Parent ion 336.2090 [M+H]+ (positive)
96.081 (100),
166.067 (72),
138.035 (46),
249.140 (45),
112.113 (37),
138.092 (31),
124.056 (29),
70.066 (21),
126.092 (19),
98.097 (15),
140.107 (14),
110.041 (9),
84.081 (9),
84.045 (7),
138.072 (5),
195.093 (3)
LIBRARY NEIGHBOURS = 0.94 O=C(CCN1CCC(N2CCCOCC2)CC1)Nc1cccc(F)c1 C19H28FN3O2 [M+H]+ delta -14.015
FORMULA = C18H26FN3O2
FRAGMENTS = 249.140 C14H18FN2O+; 166.067 C9H9FNO+; 138.035 C7H5FNO+; 112.113 C7H14N+; 96.081 C6H10N+
NEUTRAL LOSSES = C4H9NO (morpholine) to 249.140
SMILES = O=C(CCN1CCC(N2CCOCC2)CC1)Nc1cccc(F)c1
NAME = N-(3-fluorophenyl)-3-[4-(morpholin-4-yl)piperidin-1-yl]propanamide
INSTRUMENT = Bruker timsTOF Pro 2
COLLISION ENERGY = 40 eV
CCS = 176.1
